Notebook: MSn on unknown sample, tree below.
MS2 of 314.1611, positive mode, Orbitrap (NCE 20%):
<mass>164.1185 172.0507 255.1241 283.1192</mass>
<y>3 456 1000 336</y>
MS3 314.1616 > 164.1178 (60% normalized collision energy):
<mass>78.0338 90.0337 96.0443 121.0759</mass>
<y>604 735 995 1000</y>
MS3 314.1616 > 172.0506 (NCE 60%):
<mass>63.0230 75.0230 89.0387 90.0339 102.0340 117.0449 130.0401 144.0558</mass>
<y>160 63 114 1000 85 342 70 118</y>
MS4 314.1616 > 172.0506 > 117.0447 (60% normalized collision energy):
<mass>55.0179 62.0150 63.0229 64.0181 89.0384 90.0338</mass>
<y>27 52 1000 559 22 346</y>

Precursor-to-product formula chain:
C16H20N5O2+ -(C7H14N2O)-> C9H6N3O+ -(C2HNO)-> C7H5N2+
1. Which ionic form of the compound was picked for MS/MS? [M+H]+
2. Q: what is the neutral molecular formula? C16H19N5O2
3. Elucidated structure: CNC(=O)C1CCCCN1C(=O)c1cccc(-c2ncn[nH]2)c1
